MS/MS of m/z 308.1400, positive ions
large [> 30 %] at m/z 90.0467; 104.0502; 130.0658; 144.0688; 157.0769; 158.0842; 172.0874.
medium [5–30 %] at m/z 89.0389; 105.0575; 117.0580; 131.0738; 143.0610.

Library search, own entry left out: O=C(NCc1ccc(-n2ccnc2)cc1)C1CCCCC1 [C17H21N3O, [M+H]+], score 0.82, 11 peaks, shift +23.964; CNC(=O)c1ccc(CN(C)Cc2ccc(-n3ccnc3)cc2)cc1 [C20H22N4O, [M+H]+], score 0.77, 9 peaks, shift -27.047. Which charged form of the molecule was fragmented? [M+H]+. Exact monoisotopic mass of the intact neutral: 307.1321. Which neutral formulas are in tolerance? C12H23Cl2N5 (-1.1 ppm), C15H18FN3O3 (-1.6 ppm), C18H17N3O2 (+2.1 ppm), C13H15F2N7 (-9.7 ppm); 31 CHNOPSFCl formulas within 10 ppm. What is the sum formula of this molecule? C18H17N3O2. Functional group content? secondary amine, benzene ring, imidazole. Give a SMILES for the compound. C(NCc1ccc(-n2ccnc2)cc1)c1ccc2c(c1)OCO2. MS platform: Bruker timsTOF Pro 2. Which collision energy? 60 eV. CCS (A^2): 169.3.
